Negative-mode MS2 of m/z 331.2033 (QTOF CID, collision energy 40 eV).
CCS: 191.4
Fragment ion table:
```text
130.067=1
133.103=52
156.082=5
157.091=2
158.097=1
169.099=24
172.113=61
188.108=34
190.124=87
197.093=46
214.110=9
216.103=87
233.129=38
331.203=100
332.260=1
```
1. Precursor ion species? [M-H]-
2. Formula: C19H28N2O3
3. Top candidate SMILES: c1cc(C(C)(C)C)ccc1C(=O)NCC(=O)NC1(C)CCOCC1
